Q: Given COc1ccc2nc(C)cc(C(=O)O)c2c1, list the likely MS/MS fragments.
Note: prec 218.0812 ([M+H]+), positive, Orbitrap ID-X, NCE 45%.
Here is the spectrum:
131.0730[15] C9H9N+
159.0679[4] C10H9NO+
172.0758[7] C11H10NO+
174.0916[3] C11H12NO+
175.0629[100] C10H9NO2+
190.0864[4] C11H12NO2+
203.0579[11] C11H9NO3+
218.0813[30] C12H12NO3+
